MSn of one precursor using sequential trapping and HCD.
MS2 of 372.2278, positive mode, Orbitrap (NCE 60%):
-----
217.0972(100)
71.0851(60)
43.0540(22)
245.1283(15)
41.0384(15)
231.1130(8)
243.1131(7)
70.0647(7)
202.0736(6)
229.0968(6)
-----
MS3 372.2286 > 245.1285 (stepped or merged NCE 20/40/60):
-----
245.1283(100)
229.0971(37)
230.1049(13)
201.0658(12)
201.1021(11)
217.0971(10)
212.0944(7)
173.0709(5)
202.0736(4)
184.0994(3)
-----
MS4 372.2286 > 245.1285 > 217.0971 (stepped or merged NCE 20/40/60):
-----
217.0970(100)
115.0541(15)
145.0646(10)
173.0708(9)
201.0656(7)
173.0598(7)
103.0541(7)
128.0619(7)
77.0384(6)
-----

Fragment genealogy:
C21H30N3O3+ -(C7H13NO)-> C14H17N2O2+ -(C2H4)-> C12H13N2O2+
1. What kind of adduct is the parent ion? [M+H]+
2. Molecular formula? C21H29N3O3
3. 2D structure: CCC(CC)C(=O)N1CCCn2nc(-c3ccc(OC)c(OC)c3)cc2C1
4. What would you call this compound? 1-[2-(3,4-DIMETHOXYPHENYL)-4H,5H,6H,7H,8H-PYRAZOLO[1,5-A][1,4]DIAZEPIN-5-YL]-2-ETHYLBUTAN-1-ONE
